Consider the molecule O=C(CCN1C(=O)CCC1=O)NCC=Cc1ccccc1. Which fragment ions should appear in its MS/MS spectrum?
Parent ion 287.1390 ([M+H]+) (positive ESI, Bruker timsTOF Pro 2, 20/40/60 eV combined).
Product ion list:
**ABUNDANT (> 30 %)** 115.0546 / 117.0703
**LESS ABUNDANT (5–30 %)** 91.0544 / 154.0503
**LOW ABUNDANCE (≤ 5 %)** 287.1389
